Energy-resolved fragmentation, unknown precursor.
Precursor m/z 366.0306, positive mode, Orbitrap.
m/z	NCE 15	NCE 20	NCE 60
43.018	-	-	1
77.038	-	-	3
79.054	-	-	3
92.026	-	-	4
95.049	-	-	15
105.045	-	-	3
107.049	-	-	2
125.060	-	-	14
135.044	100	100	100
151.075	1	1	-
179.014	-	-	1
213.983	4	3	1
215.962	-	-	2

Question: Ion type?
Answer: [M+H]+
Question: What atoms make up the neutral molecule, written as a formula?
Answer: C17H13Cl2NO4
Question: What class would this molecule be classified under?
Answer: Carbonyl compounds
Question: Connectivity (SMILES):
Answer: COc1ccc(C(=O)CC2(O)C(=O)Nc3c(Cl)ccc(Cl)c32)cc1
Question: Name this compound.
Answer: YK-4-279
